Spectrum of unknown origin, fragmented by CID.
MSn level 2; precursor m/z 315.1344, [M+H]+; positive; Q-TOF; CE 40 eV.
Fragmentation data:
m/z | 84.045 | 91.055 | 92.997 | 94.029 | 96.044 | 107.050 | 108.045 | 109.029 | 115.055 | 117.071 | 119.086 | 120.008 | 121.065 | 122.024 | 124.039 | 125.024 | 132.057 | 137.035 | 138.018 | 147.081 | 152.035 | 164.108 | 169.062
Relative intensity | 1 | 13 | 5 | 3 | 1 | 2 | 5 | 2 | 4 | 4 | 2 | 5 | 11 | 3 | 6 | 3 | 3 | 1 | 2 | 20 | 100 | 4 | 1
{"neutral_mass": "314.1267", "precursor_ion": "C17H19N2O4+", "fragments": "152.035 C7H6NO3+; 147.081 C10H11O+; 124.039 C6H6NO2+; 121.065 C8H9O+; 91.055 C7H7+", "diagnostic_ions": "91.055 = benzyl/tropylium", "formula": "C17H18N2O4", "rdbe": "10", "groups": "amide; methoxy; benzene ring; pyridine", "smiles": "COc1cccc(C2CC2NC(=O)c2c[nH]c(=O)cc2OC)c1"}
